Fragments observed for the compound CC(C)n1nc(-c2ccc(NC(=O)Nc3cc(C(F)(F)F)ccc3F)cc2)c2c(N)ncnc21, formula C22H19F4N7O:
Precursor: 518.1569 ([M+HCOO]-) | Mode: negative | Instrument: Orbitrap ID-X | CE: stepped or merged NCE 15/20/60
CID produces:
<mz_values>178.0281 224.0568 224.0811 225.0886 250.0599 251.0677 267.1355 293.1146 472.1500</mz_values>
<intensity_values>0.31 0.06 0.18 0.02 0.06 0.19 0.12 1.00 0.31</intensity_values>
<label>"" "" "" "C11H9N6-" "" "" "C14H15N6-" "" "C22H18F4N7O-"</label>
